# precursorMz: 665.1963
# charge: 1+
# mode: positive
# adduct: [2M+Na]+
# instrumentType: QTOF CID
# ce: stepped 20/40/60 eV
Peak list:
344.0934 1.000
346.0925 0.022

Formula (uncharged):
C16H19NO4S
